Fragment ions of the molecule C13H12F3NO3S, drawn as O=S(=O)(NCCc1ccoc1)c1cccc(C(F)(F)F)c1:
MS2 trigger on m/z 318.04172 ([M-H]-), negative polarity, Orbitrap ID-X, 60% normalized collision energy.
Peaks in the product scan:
m/z          I
-------------------------
63.96188     7
64.96970     18
108.04491    2
145.02629    100
160.03719    46
161.02119    8
189.01607    6
208.98804    57
223.99899    13
